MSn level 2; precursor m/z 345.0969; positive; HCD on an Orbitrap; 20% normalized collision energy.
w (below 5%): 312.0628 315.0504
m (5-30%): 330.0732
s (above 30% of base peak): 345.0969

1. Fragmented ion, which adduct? [M+H]+
2. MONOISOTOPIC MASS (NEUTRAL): 344.0896
3. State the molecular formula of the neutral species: C18H16O7
4. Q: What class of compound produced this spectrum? Phenylpropanoids and polyketides > Flavonoids > O-methylated flavonoids
5. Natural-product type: Shikimates and Phenylpropanoids; Flavonoids; Flavones
6. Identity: Nevadensin
7. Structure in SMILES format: COc1ccc(-c2cc(=O)c3c(O)c(OC)c(O)c(OC)c3o2)cc1
8. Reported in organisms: Mentha x piperita, Limnophila geoffrayi, Ocimum americanum, among others
